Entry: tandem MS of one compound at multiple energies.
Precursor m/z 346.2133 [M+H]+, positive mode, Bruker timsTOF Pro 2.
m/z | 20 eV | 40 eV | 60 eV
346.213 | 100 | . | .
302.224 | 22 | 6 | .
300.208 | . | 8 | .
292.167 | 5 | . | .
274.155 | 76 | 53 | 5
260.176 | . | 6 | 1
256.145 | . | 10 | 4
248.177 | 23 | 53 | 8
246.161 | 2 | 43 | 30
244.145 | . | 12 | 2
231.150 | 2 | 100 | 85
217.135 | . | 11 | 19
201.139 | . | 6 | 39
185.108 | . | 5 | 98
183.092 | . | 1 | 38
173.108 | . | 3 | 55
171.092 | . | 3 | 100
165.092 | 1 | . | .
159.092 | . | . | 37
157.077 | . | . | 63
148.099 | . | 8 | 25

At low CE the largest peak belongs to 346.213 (C19H28N3O3+); by high CE, 171.092 (C11H11N2+) is largest.
- Annotate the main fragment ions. 302.224 C18H28N3O+; 274.155 C15H20N3O2+; 256.145 C15H18N3O+; 248.177 C14H22N3O+; 246.161 C14H20N3O+; 244.145 C14H18N3O+; 231.150 C14H19N2O+; 217.135 C13H17N2O+
- Predicted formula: C19H27N3O3
- Identify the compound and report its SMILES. O=C(OC1CCC1)N1CCC(c2nccc(C3CCOCC3)n2)CC1
- Name: cyclobutyl 4-[4-(oxan-4-yl)pyrimidin-2-yl]piperidine-1-carboxylate
